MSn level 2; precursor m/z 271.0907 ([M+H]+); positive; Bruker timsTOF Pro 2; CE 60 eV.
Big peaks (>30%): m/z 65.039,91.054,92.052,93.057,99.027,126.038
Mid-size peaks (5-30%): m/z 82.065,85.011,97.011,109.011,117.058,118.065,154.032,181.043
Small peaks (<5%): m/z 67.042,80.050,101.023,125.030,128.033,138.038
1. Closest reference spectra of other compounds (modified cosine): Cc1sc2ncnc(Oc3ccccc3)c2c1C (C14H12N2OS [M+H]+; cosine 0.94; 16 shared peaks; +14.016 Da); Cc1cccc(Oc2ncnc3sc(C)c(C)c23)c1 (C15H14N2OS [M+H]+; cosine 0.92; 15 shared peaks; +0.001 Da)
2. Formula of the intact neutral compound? C15H14N2OS
3. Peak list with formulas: 181.043 C8H9N2OS+; 91.054 C7H7+; 65.039 C5H5+
4. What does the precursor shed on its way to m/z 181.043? C7H6
5. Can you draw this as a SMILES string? Cc1ccccc1Oc1ncnc2sc(C)c(C)c12
